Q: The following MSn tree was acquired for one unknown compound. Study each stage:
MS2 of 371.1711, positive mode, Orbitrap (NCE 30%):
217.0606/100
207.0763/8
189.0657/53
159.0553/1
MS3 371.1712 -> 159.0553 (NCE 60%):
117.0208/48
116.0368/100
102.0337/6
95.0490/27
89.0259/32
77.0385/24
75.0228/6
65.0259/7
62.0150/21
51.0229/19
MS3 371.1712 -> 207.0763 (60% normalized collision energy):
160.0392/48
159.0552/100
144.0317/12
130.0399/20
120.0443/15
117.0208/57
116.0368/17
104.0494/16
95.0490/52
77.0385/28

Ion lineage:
C19H23N4O4+ -(C10H16N2O3)-> C9H7N2O+
Adduct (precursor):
[M+H]+
Molecular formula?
C19H22N4O4
Suggested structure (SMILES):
COc1ccc2c(=O)n(CC(=O)N3CCN(C(=O)C4CC4)CC3)cnc2c1
